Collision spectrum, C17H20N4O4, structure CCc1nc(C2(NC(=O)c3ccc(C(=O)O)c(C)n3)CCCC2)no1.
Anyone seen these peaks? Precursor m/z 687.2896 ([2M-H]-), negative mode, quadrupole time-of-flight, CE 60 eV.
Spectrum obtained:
strong (>30%): 299.151 [C16H19N4O2-] 201.102 [C12H13N2O-] 163.088 [C9H11N2O-] 97.041 [C4H5N2O-]
medium (5-30%): 206.094 [C10H12N3O2-] 135.056 [C7H7N2O-] 70.029
weak (<5%): 281.141 [C16H17N4O-] 173.106 122.061 [C7H8NO-]
